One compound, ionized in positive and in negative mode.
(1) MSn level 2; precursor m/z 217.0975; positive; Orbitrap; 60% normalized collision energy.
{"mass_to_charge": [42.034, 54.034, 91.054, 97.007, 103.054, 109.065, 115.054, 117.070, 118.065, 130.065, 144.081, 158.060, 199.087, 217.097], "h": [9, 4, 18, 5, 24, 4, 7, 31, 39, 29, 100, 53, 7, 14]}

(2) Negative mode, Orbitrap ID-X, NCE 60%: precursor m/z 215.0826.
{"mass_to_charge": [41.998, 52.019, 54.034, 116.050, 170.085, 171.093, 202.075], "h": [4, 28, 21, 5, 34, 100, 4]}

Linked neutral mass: 216.0902 from 217.0975 as [M+H]+; 216.0899 from 215.0826 as [M-H]-
Question: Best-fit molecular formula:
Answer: C12H12N2O2
Question: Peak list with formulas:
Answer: from the [M+H]+ precursor, 199.087 C12H11N2O+; 91.054 C7H7+
Question: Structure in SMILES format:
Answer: Cc1cccc(-c2nc(C(=O)O)c(C)[nH]2)c1
